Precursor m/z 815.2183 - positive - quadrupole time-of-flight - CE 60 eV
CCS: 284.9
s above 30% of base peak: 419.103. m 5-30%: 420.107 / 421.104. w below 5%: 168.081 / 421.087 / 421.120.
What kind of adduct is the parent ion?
[2M+Na]+
Monoisotopic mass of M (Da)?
396.1144
Determine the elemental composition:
C21H20N2O4S
Annotate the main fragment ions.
419.103 C21H20N2NaO4S+; 168.081 C12H10N+
In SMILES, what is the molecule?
c1(S(=O)(=O)NC(c2ccccc2)c2ccccn2)ccc2c(c1)OCCCO2
